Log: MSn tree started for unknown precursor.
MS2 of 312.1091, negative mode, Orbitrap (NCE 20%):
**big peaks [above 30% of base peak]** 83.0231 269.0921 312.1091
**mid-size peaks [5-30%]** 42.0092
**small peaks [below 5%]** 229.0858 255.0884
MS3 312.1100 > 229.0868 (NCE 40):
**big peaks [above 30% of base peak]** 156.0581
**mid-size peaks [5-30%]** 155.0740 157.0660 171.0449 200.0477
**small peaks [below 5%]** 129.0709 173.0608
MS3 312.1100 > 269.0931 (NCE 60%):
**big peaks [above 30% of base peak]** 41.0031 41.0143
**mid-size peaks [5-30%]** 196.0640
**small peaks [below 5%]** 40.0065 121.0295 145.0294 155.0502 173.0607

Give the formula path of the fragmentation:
C15H14N5O3- -(CHN5)-> C14H13O3-
1. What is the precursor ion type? [M-H]-
2. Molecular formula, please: C15H15N5O3
3. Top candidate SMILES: CCOC(=O)c1ccc(-c2ccc(CNc3nn[nH]n3)o2)cc1
